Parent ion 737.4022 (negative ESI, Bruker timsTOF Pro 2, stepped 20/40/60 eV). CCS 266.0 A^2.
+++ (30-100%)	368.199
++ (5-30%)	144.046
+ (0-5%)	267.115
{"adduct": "[2M-H]-", "formula": "C21H27N3O3", "fragments": "368.199 C21H26N3O3-; 144.046 C9H6NO-", "smiles": "CCN(CC)C(=O)C1(NC(=O)c2cc3ccccc3c(=O)[nH]2)CCCCC1"}
